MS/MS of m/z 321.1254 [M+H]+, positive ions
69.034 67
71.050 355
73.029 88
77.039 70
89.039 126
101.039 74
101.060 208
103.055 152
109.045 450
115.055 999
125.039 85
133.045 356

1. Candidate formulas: C18H21ClO3 (+0.6 ppm), C11H21ClN6OS (-1.5 ppm), C16H17FN2O4 (+2.8 ppm), C10H18FN6O3P (+6.0 ppm); 58 CHNOPSFCl formulas within 10 ppm
2. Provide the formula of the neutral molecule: C16H17FN2O4
3. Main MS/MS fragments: 133.045 C9H6F+, 125.039 C7H6FO+, 109.045 C7H6F+, 103.055 C8H7+, 101.060 C5H9O2+, 101.039 C8H5+, 73.029 C3H5O2+, 71.050 C4H7O+
4. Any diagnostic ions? 109.045 = fluorobenzyl
5. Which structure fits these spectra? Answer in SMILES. COC1(c2nnc(C3(Oc4ccccc4F)CC3)o2)CCOC1
6. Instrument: Bruker timsTOF Pro 2
7. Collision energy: 60 eV
8. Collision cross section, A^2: 172.5
